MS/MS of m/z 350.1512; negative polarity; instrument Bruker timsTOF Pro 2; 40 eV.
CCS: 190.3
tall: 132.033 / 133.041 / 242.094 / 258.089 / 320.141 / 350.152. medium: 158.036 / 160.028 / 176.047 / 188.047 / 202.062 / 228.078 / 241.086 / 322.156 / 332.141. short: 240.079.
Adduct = [M-H]-
Neutral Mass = 351.1583
Candidate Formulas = C20H21N3O3 (+0.5 ppm), C20H24ClF2N (+5.5 ppm), C15H27F2N3S2 (-8.5 ppm); 53 CHNOPSFCl formulas within 10 ppm
Formula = C20H21N3O3
Smiles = O=C(c1ccc2[nH]c(=O)[nH]c2c1)N1CCCC1(CO)Cc1ccccc1
